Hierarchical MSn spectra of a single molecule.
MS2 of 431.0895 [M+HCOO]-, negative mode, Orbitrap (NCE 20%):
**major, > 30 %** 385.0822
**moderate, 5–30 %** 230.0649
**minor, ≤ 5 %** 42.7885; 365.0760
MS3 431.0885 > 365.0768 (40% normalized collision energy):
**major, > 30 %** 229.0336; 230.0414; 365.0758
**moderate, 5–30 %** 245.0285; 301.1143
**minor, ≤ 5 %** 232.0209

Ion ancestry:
C18H18F3N2O5S- -(CH3FO2)-> C17H15F2N2O3S-
Question: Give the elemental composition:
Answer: C17H17F3N2O3S
Question: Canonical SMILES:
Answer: Fc1ccc(S(=O)(=O)NC(C)CC)cc1C(=O)Nc1ccc(F)c(F)c1
